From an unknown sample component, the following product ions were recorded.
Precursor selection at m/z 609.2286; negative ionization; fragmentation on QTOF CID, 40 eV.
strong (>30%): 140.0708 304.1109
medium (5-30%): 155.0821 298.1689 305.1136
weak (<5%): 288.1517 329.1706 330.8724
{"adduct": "[2M-H]-", "formula": "C15H16FN3O3", "smiles": "O=C(O)C1CCCN(Cc2nc(-c3ccc(F)cc3)no2)C1"}
